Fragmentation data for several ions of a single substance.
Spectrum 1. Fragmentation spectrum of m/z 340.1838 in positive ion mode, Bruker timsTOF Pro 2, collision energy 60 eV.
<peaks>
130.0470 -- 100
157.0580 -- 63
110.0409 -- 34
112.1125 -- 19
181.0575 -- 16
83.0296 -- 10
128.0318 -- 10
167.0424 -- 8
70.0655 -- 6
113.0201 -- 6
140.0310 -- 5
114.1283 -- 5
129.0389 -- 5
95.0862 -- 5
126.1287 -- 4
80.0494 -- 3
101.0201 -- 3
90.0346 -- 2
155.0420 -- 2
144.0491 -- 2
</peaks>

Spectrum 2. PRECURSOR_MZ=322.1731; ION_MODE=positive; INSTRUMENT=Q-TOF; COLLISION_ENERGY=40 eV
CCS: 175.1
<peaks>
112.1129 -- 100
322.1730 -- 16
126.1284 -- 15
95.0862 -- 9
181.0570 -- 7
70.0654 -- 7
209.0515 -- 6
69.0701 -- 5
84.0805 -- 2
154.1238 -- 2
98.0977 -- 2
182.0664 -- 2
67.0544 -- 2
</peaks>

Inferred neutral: 339.1765 from 340.1838 as [M+H]+; 339.1764 from 322.1731 as [M+H-H2O]+
Question: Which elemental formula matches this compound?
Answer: C17H23F2N3O2
Question: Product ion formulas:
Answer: from the [M+H]+ precursor, 181.0575 C9H7F2N2+, 157.0580 C7H7F2N2+, 130.0470 C6H6F2N+, 128.0318 C6H4F2N+, 112.1125 C7H14N+
Question: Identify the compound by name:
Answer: N-(2-{[2-(2,6-dimethylpiperidin-1-yl)-2-oxoethyl]amino}-4,5-difluorophenyl)acetamide
Question: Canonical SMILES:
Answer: CC(=O)Nc1cc(F)c(F)cc1NCC(=O)N1C(C)CCCC1C
